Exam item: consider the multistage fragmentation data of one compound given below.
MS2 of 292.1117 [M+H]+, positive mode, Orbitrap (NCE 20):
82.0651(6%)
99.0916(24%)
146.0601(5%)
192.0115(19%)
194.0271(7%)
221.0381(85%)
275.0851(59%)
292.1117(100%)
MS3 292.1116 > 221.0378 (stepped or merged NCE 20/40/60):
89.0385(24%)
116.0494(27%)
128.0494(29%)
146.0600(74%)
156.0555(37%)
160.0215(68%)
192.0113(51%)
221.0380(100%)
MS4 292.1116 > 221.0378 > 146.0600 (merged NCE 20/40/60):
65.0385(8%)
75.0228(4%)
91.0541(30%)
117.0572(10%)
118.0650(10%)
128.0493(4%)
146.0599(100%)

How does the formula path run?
C14H18N3O2S+ -(C4H9N)-> C10H9N2O2S+
{"formula": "C14H17N3O2S", "smiles": "NC1CCN(S(=O)(=O)c2cccc3cnccc23)CC1"}
